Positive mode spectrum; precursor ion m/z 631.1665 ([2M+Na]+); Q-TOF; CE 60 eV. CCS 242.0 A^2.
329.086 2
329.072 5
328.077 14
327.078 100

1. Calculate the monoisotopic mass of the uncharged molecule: 304.0882
2. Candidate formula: C15H16N2O3S
